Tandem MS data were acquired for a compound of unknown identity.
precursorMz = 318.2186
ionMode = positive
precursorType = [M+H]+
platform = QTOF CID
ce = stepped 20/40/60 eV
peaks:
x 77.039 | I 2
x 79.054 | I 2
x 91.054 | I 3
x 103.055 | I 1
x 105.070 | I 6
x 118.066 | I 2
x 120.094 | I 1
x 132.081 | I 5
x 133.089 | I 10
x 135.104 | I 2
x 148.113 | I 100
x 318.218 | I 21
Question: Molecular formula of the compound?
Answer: C18H27N3O2
Question: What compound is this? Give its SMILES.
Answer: CC(=O)N1CCC(NC(=O)CN(C)c2cc(C)cc(C)c2)CC1
